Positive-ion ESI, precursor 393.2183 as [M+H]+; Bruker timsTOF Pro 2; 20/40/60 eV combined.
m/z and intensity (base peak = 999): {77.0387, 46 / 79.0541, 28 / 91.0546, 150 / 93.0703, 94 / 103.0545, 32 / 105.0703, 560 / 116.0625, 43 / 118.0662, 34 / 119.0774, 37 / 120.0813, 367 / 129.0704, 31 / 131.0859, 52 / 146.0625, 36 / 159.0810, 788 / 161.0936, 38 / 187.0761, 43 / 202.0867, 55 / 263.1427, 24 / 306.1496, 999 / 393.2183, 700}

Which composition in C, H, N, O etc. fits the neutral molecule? C24H28N2O3. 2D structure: Cc1ccc2c(CC(=O)NCc3ccc(CN4CCOCC4)cc3)coc2c1C.
